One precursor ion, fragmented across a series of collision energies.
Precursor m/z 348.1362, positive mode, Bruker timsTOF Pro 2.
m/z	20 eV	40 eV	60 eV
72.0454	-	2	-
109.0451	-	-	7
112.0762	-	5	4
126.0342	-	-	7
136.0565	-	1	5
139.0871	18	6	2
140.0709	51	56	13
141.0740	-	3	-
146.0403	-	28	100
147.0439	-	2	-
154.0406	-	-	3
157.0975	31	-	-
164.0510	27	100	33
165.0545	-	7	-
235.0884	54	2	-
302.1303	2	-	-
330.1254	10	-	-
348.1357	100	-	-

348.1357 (C17H19FN3O4+) dominates at low energy and 146.0403 (C9H5FN+) at high energy.
{"adduct": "[M+H]+", "formula": "C17H18FN3O4", "smiles": "O=C1CC(C(=O)NCCN2C(=O)CCCC2=O)c2ccc(F)cc2N1", "name": "N-[2-(2,6-dioxopiperidin-1-yl)ethyl]-7-fluoro-2-oxo-1,2,3,4-tetrahydroquinoline-4-carboxamide"}
